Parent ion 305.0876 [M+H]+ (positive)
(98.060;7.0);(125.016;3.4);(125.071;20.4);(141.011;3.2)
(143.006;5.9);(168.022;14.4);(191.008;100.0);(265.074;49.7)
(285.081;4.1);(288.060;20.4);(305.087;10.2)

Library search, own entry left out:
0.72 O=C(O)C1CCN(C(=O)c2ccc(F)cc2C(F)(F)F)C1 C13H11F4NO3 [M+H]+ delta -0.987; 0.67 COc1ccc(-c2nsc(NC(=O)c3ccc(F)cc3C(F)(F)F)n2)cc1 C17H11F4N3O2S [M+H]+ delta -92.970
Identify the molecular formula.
C13H15ClF2N2O2
Losses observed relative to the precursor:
H3N (ammonia) to 288.060
Which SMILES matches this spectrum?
O=C1CCC(NCc2cc(Cl)ccc2OC(F)F)CN1
Name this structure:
5-({[5-chloro-2-(difluoromethoxy)phenyl]methyl}amino)piperidin-2-one
MS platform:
Bruker timsTOF Pro 2
Energy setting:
20 eV
Collision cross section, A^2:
182.6
